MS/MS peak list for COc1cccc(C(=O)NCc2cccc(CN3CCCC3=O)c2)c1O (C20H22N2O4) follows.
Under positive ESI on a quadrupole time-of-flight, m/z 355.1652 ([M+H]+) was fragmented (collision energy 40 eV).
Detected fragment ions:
188.108,21 [C12H14NO+] 151.039,98 [C8H7O3+] 136.016,5 120.081,5 [C8H10N+] 105.070,100 [C8H9+] 103.054,3 [C8H7+] 79.054,4 [C6H7+] 77.038,5 [C6H5+]
